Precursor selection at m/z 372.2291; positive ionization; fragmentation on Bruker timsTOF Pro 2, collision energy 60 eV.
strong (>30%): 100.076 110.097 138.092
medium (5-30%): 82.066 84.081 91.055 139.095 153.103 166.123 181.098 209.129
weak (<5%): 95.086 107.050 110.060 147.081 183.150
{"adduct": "[M+H]+", "neutral_mass": "371.2209", "precursor_ion": "C21H30N3O3+", "fragments": "138.092 C8H12NO+, 110.097 C7H12N+, 100.076 C5H10NO+", "diagnostic_ions": "91.055 = benzyl/tropylium; 84.081 = tetrahydropyridinium (piperidine type)", "formula": "C21H29N3O3", "rdbe": "9", "groups": "lactam; urea; benzene ring; piperidine", "smiles": "O=C(NCC1CCOc2ccccc21)N1CCC(N2CCCCC2=O)CC1"}
